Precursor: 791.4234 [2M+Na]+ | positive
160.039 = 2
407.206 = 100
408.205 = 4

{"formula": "C21H28N4O3", "fragments": "407.206 C21H28N4NaO3+", "rdbe": "10", "smiles": "CCN1C(=O)CC(C(=O)N(CCOC)Cc2ccccc2)C1c1nccn1C", "name": "(2S,3S)-N-benzyl-1-ethyl-N-(2-methoxyethyl)-2-(1-methyl-1H-imidazol-2-yl)-5-oxopyrrolidine-3-carboxamide", "instrument": "Bruker timsTOF Pro 2", "collision_energy": "60 eV", "ccs": "271.0"}
